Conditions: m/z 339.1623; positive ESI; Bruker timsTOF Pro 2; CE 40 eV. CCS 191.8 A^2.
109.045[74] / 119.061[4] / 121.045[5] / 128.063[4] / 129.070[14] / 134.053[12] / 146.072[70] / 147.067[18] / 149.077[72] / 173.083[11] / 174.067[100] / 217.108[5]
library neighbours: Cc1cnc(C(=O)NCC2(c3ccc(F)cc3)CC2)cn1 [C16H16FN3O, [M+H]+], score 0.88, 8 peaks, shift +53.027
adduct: [M+H]+
candidate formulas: C19H19FN4O (+2.2 ppm), C13H21F3N4O3 (-4.6 ppm), C15H25ClF2N2O2 (-6.6 ppm), C13H24ClFN4O3 (+8.7 ppm); 48 CHNOPSFCl formulas within 10 ppm
formula: C19H19FN4O
name: 2-ethyl-N-[(1r,3r)-3-(2-fluorophenyl)cyclobutyl]-3H-imidazo[4,5-b]pyridine-7-carboxamide
smiles: CCc1nc2c(C(=O)NC3CC(c4ccccc4F)C3)ccnc2[nH]1
